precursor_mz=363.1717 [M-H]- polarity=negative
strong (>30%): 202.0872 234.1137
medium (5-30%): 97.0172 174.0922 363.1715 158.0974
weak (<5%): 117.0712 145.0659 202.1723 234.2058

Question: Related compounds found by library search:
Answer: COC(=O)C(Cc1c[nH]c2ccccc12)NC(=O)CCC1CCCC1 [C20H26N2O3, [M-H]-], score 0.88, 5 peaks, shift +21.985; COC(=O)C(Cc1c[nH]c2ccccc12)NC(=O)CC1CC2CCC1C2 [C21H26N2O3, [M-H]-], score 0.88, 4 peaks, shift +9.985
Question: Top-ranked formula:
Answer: C22H24N2O3
Question: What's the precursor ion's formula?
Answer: C22H23N2O3-
Question: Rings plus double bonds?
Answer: 12
Question: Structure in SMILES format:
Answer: COC(=O)C(Cc1c[nH]c2ccccc12)NC(=O)CCc1ccc(C)cc1
Question: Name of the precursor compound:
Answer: methyl 3-(1H-indol-3-yl)-2-[3-(4-methylphenyl)propanamido]propanoate
Question: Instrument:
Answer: Bruker timsTOF Pro 2
Question: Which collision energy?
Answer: stepped 20/40/60 eV
Question: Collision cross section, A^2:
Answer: 185.6
